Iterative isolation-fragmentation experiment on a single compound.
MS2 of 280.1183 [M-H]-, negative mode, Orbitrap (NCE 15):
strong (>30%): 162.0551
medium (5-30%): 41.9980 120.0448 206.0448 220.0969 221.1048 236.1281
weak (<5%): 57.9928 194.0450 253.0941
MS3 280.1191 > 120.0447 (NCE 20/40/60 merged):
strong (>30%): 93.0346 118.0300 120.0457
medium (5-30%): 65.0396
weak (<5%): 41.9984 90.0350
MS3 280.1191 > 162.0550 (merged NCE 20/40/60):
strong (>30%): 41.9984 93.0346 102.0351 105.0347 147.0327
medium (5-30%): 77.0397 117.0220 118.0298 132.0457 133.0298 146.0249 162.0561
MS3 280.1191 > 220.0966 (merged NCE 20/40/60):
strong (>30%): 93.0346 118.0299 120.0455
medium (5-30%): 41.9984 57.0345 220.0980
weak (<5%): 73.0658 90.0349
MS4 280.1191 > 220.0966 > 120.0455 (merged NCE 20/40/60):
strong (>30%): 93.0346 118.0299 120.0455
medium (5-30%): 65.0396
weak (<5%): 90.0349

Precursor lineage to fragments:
C14H18NO5- -(C7H12O4)-> C7H6NO-
C14H18NO5- -(C5H10O3)-> C9H8NO2-
C14H18NO5- -(C2H4O2)-> C12H14NO3- -(C5H8O2)-> C7H6NO-
Determine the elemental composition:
C14H19NO5
Compound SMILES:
O=C(NC(C(=O)O)c1ccccc1OC)OC(C)(C)C
